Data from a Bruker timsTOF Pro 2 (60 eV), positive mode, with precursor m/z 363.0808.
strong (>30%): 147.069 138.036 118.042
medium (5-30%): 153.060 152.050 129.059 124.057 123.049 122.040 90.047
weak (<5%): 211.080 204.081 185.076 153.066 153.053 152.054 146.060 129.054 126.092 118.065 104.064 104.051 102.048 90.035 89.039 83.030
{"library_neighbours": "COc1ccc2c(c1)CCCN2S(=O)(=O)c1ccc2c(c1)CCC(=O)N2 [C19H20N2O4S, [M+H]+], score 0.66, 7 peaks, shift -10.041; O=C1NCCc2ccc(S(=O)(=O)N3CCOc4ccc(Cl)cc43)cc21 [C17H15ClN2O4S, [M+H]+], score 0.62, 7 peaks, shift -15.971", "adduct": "[M+H]+", "formula": "C17H15FN2O4S", "rdbe": "11", "smiles": "O=C1NCCc2ccc(S(=O)(=O)N3CCOc4cccc(F)c43)cc21"}
